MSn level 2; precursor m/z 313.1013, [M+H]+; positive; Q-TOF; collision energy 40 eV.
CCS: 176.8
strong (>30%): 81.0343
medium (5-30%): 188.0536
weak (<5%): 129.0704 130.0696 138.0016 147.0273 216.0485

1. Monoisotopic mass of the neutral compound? 312.0932
2. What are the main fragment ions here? 216.0485 C12H10NOS+, 188.0536 C11H10NS+, 138.0016 C6H4NOS+, 81.0343 C5H5O+
3. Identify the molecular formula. C17H16N2O2S
4. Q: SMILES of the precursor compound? O=C(Cc1nc(Cc2ccccc2)cs1)NCc1ccco1
5. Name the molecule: 2-(4-benzyl-1,3-thiazol-2-yl)-N-[(furan-2-yl)methyl]acetamide
